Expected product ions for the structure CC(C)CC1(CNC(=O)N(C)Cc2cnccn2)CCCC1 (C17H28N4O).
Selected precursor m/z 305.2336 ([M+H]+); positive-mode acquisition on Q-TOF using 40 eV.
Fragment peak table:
150.067 3
124.088 100
95.061 5
93.045 41
83.086 2
83.060 4
81.045 36
CCS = 177.7
